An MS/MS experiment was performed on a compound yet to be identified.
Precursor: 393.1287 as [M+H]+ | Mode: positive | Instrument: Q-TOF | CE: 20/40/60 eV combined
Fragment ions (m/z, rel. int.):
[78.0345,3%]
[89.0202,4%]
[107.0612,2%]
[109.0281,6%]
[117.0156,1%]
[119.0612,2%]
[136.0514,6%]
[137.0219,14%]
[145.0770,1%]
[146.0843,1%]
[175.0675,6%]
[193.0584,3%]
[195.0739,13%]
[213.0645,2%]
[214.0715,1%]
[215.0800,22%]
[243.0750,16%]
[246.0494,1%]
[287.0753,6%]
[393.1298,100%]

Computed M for [M+H]+: 393.1287 - 1.0073 = 392.1214
Accurate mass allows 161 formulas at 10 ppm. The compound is C17H15F3N6O2 (+1.4 ppm, 12 rings plus double bonds).
Product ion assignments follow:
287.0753 C11H10F3N4O2+, loss of C6H6N2
215.0800 C10H10F3N2+, loss of C7H6N4O2
89.0202 C4H3F2+, loss of C13H13FN6O2
Structure: COc1cc(-c2noc(C3(C(F)(F)F)CCN(c4ccccn4)C3)n2)ncn1 (C17H15F3N6O2).
